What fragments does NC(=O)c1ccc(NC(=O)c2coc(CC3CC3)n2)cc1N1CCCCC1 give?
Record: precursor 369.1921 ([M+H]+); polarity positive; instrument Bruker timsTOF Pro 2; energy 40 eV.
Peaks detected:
124.076;0.255 "C7H10NO+"
133.065;0.168
190.062;0.355 "C9H8N3O2+"
246.125;0.903 "C13H16N3O2+"
256.109;0.302 "C14H14N3O2+"
268.109;0.194 "C15H14N3O2+"
282.123;0.249 "C16H16N3O2+"
296.104;0.466 "C16H14N3O3+"
313.130;0.430 "C16H17N4O3+"
324.172;0.850 "C19H22N3O2+"
352.167;0.422 "C20H22N3O3+"
369.193;1.000 "C20H25N4O3+"
